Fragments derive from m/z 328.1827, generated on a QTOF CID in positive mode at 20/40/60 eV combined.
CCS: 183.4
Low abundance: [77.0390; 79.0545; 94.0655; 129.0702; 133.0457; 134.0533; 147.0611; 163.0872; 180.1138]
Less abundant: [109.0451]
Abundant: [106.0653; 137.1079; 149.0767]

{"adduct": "[M+H]+", "formula": "C19H22FN3O", "smiles": "Cc1ccc(CN(C)C(=O)NC2CCCc3cc(F)ccc32)nc1"}
